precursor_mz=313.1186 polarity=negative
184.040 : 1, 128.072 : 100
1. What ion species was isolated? [M-H]-
2. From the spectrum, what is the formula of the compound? C17H18N2O4
3. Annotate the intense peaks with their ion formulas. 128.072 C6H10NO2-
4. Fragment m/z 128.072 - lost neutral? C11H7NO2
5. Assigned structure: O=C(O)C1CCCCN1C(=O)Cc1coc(-c2ccccc2)n1
6. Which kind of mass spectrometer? Bruker timsTOF Pro 2
7. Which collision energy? 60 eV
8. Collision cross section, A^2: 181.4
